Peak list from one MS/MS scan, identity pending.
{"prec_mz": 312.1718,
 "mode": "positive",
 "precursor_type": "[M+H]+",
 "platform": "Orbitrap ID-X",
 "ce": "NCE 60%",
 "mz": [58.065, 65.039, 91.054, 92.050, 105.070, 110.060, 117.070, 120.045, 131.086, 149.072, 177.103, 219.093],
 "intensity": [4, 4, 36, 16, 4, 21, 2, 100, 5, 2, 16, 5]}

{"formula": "C18H21N3O2", "smiles": "N(CCCNC(=O)c1ccc(C)nc1)C(=O)Cc1ccccc1"}
